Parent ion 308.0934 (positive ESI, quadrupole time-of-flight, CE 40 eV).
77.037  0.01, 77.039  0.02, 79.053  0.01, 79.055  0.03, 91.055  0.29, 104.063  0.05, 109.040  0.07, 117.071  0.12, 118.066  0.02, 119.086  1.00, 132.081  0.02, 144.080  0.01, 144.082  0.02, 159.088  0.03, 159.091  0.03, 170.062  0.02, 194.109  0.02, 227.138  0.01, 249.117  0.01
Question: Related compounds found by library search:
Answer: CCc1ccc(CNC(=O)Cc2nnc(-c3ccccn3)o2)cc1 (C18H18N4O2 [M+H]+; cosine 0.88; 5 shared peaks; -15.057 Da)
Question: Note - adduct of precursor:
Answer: [M+Na]+
Question: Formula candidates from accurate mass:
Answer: C14H15N5S (-2.2 ppm), C13H19NO4S (+2.5 ppm), C7H20N5O3PS (+6.1 ppm), C14H20FNS2 (+7.2 ppm), C12H22Cl2FNO (-7.3 ppm); 25 CHNOPSFCl formulas within 10 ppm
Question: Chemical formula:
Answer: C13H19NO4S
Question: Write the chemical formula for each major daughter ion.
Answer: 119.086 C9H11+, 117.071 C9H9+, 104.063 C8H8+, 91.055 C7H7+
Question: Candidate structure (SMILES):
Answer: C(c1ccc(CC)cc1)S(=O)(=O)N(C)C(C)C(=O)O
Question: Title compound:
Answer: 2-[N-methyl(4-ethylphenyl)methanesulfonamido]propanoic acid
